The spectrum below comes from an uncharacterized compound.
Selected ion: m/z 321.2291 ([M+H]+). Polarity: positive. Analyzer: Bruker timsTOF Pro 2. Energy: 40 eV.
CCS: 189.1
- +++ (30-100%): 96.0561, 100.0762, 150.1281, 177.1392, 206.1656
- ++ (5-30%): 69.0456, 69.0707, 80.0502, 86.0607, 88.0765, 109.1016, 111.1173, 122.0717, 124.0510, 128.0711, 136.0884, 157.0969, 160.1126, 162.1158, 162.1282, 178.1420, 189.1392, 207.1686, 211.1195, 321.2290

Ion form [M+H]+; neutral M computed as 321.2291 - 1.0073 = 320.2218.
Got 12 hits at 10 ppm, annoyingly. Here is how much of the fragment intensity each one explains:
C17H28N4O2 +1.9 ppm, 82%
C10H25FN10O +6.7 ppm, 75%
C12H26F2N8 -9.4 ppm, 27%
The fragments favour C17H28N4O2 (+1.9 ppm; RDBE 6).
Observed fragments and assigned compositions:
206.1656 C12H20N3+, loss of C5H9NO2
177.1392 C11H17N2+, loss of C6H12N2O2
122.0717 C6H8N3+, loss of C11H21NO2
111.1173 C8H15+, loss of C9H14N4O2
100.0762 C5H10NO+, loss of C12H19N3O; methylene-morpholinium
96.0561 C4H6N3+, loss of C13H23NO2
69.0707 C5H9+, loss of C12H20N4O2
Bond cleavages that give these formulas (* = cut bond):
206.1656 *Cn1cc(NC2CCC(C)CC2C)cn1
111.1173 *C1CCC(C)CC1C
96.0561 *Cn1cc(N*)cn1
This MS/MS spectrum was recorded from CC1CCC(Nc2cnn(CC(=O)N3CCOCC3)c2)C(C)C1, which has the formula C17H28N4O2.
